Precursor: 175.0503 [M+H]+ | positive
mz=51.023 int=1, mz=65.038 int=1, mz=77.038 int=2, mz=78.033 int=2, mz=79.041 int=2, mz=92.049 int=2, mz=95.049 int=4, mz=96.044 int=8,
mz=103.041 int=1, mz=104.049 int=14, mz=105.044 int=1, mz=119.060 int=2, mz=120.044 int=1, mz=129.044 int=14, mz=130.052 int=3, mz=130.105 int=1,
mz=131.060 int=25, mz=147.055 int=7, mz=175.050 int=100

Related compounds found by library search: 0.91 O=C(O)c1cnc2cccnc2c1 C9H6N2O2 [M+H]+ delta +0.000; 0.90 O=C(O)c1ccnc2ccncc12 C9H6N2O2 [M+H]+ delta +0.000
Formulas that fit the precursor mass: C9H6N2O2 (+0.6 ppm), C6H10ClF3 (+4.1 ppm), C4H9F3N2S (-4.8 ppm)
So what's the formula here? C9H6N2O2
Fragment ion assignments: 147.055 C8H7N2O+, 131.060 C8H7N2+, 129.044 C8H5N2+
Which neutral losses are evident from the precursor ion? CO (carbon monoxide) to 147.055; CO2 (carbon dioxide) to 131.060; CH2O2 (formic acid (or H2O + CO)) to 129.044
Structure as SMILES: O=C(O)c1cnc2cnccc2c1
Record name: 1,7-NAPHTHYRIDINE-3-CARBOXYLIC ACID
Which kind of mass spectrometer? Orbitrap ID-X
Which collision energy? NCE 20/60 merged
